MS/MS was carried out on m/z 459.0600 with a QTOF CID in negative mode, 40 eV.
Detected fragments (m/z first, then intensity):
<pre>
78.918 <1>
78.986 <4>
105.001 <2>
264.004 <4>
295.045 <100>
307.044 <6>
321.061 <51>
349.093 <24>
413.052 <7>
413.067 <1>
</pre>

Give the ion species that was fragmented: [M+HCOO]-
Anyone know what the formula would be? C17H23BrN2O3S
Write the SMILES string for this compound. O=C(CN1CCS(=O)(=O)CC1)NC1(c2ccc(Br)cc2)CCCC1
